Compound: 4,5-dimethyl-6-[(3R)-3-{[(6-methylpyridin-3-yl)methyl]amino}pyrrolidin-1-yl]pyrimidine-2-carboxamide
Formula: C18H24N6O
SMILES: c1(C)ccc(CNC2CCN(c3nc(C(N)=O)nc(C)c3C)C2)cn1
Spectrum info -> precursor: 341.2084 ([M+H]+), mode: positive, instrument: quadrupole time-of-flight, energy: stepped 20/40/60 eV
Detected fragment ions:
77.0389   5
106.0657   35
163.0989   8
174.1034   5
219.1251   5
234.1358   4
236.1515   8
341.2104   100
